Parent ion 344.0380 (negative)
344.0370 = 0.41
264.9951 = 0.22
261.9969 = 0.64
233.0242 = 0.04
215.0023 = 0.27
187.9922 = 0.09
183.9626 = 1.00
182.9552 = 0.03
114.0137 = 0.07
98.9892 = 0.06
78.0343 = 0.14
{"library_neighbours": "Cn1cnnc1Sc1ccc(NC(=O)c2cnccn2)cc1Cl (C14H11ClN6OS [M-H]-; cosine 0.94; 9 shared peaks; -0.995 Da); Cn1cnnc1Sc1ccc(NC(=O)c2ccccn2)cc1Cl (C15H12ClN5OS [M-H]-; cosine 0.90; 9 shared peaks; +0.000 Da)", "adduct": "[M-H]-", "candidate_formulas": "C15H12ClN5OS (+0.5 ppm), C14H10F3NO6 (-2.2 ppm), C12H19Cl2FNO3P (-3.2 ppm), C11H18F2NO3PS2 (+5.5 ppm); 109 CHNOPSFCl formulas within 10 ppm", "formula": "C15H12ClN5OS", "fragments": "264.9951 C10H6ClN4OS-, 183.9626 C7H3ClNOS-, 114.0137 C3H4N3S-, 78.0343 C5H4N-", "smiles": "Cn1cnnc1Sc1ccc(NC(=O)c2ccncc2)cc1Cl", "name": "N-{3-chloro-4-[(4-methyl-4H-1,2,4-triazol-3-yl)sulfanyl]phenyl}pyridine-4-carboxamide", "instrument": "Bruker timsTOF Pro 2", "collision_energy": "40 eV", "ccs": "180.3"}
